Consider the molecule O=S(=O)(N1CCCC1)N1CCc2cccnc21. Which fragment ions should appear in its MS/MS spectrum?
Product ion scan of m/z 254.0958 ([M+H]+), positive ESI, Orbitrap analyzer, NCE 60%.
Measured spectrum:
| m/z | rel. int. | ion |
|---|---|---|
| 121.0757 | 17 | C7H9N2+ |
| 120.0678 | 40 | C7H8N2+ |
| 119.0600 | 100 | C7H7N2+ |
| 110.0597 | 17 |  |
| 108.0440 | 9 |  |
| 104.0491 | 3 | C7H6N+ |
| 93.0570 | 88 | C6H7N+ |
| 92.0491 | 6 | C6H6N+ |
| 70.0648 | 11 | C4H8N+ |
| 65.0383 | 3 |  |
